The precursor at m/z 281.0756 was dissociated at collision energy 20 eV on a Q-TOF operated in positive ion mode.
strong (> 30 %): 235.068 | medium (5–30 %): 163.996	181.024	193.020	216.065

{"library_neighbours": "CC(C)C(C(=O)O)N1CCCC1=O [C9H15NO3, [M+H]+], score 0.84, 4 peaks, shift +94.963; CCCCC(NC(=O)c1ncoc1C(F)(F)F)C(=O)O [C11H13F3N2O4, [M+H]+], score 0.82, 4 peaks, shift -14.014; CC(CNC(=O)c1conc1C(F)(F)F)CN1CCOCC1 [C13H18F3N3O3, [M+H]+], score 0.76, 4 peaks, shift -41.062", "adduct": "[M+H]+", "neutral_mass": "280.0671", "candidate_formulas": "C12H12N2O6 (-4.3 ppm), C10H11F3N2O4 (+4.4 ppm), C16H12N2OS (+4.6 ppm), C18H10F2O (-5.9 ppm), C10H12ClF3N4 (-6.9 ppm); 41 CHNOPSFCl formulas within 10 ppm", "formula": "C10H11F3N2O4", "groups": "carboxylic acid, amide, trifluoromethyl", "smiles": "CCCC(NC(=O)c1ncoc1C(F)(F)F)C(=O)O"}
